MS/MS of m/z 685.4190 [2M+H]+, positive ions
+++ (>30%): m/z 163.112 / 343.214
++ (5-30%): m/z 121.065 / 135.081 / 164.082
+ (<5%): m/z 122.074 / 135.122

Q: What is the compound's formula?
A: C19H26N4O2
Q: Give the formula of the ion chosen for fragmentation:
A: C38H53N8O4+
Q: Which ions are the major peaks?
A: 343.214 C19H27N4O2+; 164.082 C8H10N3O+; 163.112 C11H15O+; 135.081 C9H11O+; 121.065 C8H9O+
Q: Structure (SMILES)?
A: CCCOc1cc(C)ccc1CNC(=O)NC1CCc2[nH]ncc2C1
Q: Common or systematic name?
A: 1-[(4-methyl-2-propoxyphenyl)methyl]-3-(4,5,6,7-tetrahydro-1H-indazol-5-yl)urea
Q: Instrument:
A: Bruker timsTOF Pro 2
Q: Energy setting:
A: 20/40/60 eV combined
Q: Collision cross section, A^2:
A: 267.3
